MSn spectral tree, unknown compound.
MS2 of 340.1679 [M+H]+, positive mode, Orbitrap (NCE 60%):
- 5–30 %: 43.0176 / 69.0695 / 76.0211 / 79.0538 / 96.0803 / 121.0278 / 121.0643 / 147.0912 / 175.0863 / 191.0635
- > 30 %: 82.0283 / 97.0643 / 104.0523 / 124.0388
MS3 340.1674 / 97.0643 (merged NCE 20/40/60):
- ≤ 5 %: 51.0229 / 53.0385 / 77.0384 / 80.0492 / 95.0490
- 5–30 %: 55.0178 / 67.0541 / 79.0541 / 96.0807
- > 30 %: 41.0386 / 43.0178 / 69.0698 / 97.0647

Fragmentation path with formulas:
C16H26N3O3S+, minus C10H17N3O2S gives C6H9O+
So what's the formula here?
C16H25N3O3S
Write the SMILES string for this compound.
Cc1noc(C)c1C(=O)NCC1(N2CCSCC2)CCOCC1
